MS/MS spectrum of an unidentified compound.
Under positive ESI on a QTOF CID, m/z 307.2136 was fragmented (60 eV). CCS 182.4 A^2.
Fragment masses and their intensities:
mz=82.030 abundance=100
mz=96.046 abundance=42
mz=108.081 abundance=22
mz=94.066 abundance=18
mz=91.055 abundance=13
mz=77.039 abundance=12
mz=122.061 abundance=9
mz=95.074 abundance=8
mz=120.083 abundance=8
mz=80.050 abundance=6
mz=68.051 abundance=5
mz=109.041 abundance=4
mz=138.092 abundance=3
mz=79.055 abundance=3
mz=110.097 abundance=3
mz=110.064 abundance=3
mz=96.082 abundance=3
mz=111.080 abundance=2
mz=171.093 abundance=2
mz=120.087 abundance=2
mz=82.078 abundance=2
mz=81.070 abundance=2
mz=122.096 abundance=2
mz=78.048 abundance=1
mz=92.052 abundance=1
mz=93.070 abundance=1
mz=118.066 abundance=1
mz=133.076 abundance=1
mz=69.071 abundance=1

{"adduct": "[M+H]+", "precursor_ion": "C16H27N4O2+", "formula": "C16H26N4O2", "rdbe": "6", "smiles": "CC(C)(C)c1nc(Cn2cc(CC(O)C(C)(C)C)nn2)co1"}
